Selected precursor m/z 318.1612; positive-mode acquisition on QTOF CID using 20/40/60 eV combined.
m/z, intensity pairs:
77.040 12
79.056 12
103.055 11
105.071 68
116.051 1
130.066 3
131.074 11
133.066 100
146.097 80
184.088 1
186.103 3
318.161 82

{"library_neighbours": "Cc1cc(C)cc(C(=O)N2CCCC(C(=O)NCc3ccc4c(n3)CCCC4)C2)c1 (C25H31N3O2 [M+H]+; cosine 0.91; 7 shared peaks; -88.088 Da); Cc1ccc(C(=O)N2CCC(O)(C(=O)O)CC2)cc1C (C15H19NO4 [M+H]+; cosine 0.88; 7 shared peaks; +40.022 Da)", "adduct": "[M+H]+", "neutral_mass": "317.1528", "formula": "C20H19N3O", "smiles": "Cc1cccc(C(=O)N(C)c2ccc(-c3ccccc3)nn2)c1C"}
